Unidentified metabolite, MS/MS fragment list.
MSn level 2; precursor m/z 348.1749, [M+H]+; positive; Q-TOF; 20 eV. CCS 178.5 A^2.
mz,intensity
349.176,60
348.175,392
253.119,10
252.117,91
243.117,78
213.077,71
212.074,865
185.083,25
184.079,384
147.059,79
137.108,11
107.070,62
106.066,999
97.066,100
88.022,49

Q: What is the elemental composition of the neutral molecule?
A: C18H25N3O2S
Q: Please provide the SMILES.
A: CN(CCc1ccncc1)C(=O)C1CSCN1C(=O)C1CCCC1
